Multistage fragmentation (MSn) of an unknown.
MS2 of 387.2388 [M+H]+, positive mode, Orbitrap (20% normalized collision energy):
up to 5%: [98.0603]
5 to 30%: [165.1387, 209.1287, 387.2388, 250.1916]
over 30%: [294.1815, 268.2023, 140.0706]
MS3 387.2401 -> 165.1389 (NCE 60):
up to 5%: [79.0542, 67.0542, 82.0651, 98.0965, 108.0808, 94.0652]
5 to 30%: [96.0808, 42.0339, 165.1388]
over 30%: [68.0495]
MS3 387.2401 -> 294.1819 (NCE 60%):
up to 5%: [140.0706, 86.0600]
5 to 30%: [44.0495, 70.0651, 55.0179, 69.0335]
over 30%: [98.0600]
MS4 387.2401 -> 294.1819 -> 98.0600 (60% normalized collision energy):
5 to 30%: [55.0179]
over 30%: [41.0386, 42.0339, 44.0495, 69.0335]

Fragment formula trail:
C21H31N4O3+ -(C11H14N2O3)-> C10H17N2+
C21H31N4O3+ -(C6H7N)-> C15H24N3O3+ -(C10H16N2O2)-> C5H8NO+
FORMULA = C21H30N4O3
SMILES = CN(CC1CCN(C(=O)Nc2ccccc2)CC1)C(=O)CCN1CCCC1=O
